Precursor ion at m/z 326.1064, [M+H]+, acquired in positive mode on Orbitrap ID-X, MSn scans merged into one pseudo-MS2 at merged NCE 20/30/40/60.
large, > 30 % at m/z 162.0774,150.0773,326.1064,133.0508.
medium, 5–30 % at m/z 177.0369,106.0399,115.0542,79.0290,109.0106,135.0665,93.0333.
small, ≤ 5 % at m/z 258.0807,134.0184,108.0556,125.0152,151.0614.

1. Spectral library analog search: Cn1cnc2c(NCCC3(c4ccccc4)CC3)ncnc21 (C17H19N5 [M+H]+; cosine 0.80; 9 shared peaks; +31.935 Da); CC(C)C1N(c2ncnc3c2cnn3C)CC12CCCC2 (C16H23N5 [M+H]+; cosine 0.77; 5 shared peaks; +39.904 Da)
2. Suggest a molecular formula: C16H15N5OS
3. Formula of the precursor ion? C16H16N5OS+
4. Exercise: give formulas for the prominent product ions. 258.0807 C12H12N5S+; 177.0369 C10H9OS+; 162.0774 C7H8N5+; 150.0773 C6H8N5+; 135.0665 C6H7N4+; 133.0508 C6H5N4+; 109.0106 C6H5S+; 93.0333 C6H5O+
5. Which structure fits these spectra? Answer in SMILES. Cn1cnc2c(NCC(c3ccsc3)c3ccco3)ncnc21
